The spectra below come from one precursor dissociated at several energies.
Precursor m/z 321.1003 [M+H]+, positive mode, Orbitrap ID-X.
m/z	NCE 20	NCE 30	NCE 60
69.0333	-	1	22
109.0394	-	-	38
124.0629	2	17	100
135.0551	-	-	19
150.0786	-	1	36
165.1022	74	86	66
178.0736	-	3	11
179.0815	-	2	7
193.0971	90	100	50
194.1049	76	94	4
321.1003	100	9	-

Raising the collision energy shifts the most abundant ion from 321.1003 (C16H18ClN2O3+) to 124.0629 (C6H8N2O+).
1. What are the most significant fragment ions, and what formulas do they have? 194.1049 C10H14N2O2+, 193.0971 C10H13N2O2+, 178.0736 C9H10N2O2+, 165.1022 C9H13N2O+, 150.0786 C8H10N2O+, 135.0551 C7H7N2O+, 124.0629 C6H8N2O+, 109.0394 C5H5N2O+
2. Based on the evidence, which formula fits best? C16H17ClN2O3
3. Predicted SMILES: COc1ccc(NC(=O)C(C)(C)Oc2ccc(Cl)cc2)cn1
